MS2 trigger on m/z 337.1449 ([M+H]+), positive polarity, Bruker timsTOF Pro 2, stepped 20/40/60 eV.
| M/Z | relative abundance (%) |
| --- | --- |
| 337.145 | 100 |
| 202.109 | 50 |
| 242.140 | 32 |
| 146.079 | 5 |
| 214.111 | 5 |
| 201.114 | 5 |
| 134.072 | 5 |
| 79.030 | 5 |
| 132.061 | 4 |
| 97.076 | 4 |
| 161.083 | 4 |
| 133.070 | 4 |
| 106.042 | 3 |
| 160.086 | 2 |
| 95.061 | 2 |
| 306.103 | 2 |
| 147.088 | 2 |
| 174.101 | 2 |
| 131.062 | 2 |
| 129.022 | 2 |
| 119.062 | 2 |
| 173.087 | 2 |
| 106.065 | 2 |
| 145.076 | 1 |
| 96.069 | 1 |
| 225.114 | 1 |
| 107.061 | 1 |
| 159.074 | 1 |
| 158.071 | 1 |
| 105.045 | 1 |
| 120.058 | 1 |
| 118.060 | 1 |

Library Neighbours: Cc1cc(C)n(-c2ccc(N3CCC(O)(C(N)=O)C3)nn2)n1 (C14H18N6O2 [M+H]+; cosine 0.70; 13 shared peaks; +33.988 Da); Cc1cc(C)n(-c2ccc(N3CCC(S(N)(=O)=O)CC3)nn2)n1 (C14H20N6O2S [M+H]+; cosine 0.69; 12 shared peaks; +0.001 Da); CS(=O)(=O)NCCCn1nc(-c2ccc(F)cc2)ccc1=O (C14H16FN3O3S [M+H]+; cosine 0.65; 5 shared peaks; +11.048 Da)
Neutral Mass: 336.1368
Candidate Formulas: C14H20N6O2S (+2.3 ppm), C13H21F5O4 (+4.8 ppm), C12H19F3N6S (+9.6 ppm); 64 CHNOPSFCl formulas within 10 ppm
Formula: C14H20N6O2S
Precursor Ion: C14H21N6O2S+
Fragments: 242.140 C13H16N5+; 202.109 C10H12N5+; 201.114 C11H13N4+; 134.072 C7H8N3+; 79.030 C4H3N2+
Smiles: CNS(=O)(=O)C1CCN(c2ccc(-n3nc(C)cc3C)nn2)C1
